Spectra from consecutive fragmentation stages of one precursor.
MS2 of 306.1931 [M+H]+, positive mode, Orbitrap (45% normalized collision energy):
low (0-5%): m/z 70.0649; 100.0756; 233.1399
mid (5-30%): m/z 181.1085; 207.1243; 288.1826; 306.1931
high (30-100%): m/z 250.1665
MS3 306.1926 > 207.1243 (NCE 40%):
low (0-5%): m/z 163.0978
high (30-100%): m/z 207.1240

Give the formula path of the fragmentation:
C15H24N5O2+ -(C5H9NO)-> C10H15N4O+
{"formula": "C15H23N5O2", "smiles": "n1cc(N2CCOCC2)cc(N2CCN(C(=O)CC)CC2)n1"}
